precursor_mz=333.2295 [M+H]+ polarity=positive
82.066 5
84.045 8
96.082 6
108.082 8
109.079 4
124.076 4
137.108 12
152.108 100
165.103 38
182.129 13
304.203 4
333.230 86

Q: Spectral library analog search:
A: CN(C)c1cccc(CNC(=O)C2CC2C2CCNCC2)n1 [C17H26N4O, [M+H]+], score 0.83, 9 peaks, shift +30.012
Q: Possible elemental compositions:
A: C16H33N2O3P (-2.0 ppm), C17H33ClN2O2 (-2.5 ppm), C18H28N4O2 (+3.0 ppm), C13H29ClN8 (+5.6 ppm), C15H32N4O2S (-7.1 ppm); 14 CHNOPSFCl formulas within 10 ppm
Q: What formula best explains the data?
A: C18H28N4O2
Q: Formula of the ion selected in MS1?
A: C18H29N4O2+
Q: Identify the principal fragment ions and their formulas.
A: 182.129 C9H16N3O+; 165.103 C9H13N2O+; 152.108 C9H14NO+; 137.108 C8H13N2+; 108.082 C7H10N+; 96.082 C6H10N+; 84.045 C4H6NO+; 82.066 C5H8N+
Q: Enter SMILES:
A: c1(=O)[nH]nc(CC)c(CC)c1CNC(=O)C1CC1C1CCNCC1
Q: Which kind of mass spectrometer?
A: Bruker timsTOF Pro 2
Q: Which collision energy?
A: 20/40/60 eV combined
Q: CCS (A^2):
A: 185.4
